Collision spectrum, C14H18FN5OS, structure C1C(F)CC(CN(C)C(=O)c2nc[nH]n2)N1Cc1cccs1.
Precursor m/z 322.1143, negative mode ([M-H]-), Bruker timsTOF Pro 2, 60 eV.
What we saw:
high: 81.0345 [C5H5O-] / 95.0126 [C3HN3O-] / 67.0180 [C4H3O-]
mid: 125.0472 [C4H5N4O-] / 66.0106 [C2N3-]
low: 107.0621 / 82.9957 [C4H3S-] / 68.0258 [C2H2N3-] / 123.0310 [C4H3N4O-] / 82.0306 [C4H4NO-]
